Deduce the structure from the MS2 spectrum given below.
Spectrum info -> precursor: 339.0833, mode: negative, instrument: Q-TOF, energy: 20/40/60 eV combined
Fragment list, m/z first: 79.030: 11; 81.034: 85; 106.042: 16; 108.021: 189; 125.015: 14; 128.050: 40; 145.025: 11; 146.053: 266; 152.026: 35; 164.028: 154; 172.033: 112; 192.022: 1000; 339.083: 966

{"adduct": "[M-H]-", "formula": "C15H15ClF2N4O", "rdbe": "9", "groups": "urea, benzene ring, pyrazole, aryl chloride", "smiles": "O=C(Nc1cnn(CC(F)F)c1)N1CCc2cc(Cl)ccc2C1"}
